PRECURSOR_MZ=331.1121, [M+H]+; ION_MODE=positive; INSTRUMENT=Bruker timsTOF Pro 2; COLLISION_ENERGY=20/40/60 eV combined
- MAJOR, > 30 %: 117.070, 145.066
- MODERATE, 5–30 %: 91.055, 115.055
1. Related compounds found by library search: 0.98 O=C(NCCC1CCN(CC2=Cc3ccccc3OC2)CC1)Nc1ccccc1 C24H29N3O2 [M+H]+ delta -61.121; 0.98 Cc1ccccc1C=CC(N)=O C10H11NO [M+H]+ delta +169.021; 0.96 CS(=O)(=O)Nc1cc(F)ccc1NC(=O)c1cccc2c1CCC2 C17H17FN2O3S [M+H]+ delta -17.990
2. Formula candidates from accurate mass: C17H18N2O3S (+3.1 ppm), C15H20F2N2S2 (+3.7 ppm), C20H14F4 (+5.0 ppm), C14H16F2N2O5 (+6.3 ppm), C11H23ClN2O5S (+9.7 ppm); 73 CHNOPSFCl formulas within 10 ppm
3. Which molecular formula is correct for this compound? C17H18N2O3S
4. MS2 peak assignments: 145.066 C10H9O+; 117.070 C9H9+; 115.055 C9H7+; 91.055 C7H7+
5. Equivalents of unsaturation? 10
6. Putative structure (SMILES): CS(=O)(=O)Nc1ccccc1NC(=O)c1cccc2c1CCC2
7. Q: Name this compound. N-(2-methanesulfonamidophenyl)-2,3-dihydro-1H-indene-4-carboxamide
